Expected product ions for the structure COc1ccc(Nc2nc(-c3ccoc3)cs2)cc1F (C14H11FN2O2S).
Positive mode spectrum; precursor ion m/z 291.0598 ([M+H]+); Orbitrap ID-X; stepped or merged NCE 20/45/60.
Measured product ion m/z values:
53.0383/4 | 80.0490/7 | 92.0253/3 C6H4O+ | 97.0102/16 |
112.0211/9 | 137.0164/8 C6H5N2S+ | 140.0161/7 | 140.0502/4 C7H7FNO+ |
167.0612/4 | 247.0334/6 C12H8FN2OS+ | 262.0570/6 C13H11FN2OS+ | 263.0644/3 C13H12FN2OS+ |
276.0361/5 C13H9FN2O2S+ | 291.0600/100 C14H12FN2O2S+
